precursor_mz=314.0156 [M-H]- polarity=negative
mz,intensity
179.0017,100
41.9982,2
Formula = C15H10ClN3OS
Groups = amide, benzene ring, aryl chloride
Smiles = O=C(Nc1nc(-c2ccccc2)ns1)c1ccccc1Cl
Name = 2-chloro-N-(3-phenyl-1,2,4-thiadiazol-5-yl)benzamide
Instrument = Orbitrap ID-X
Collision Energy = NCE 60%
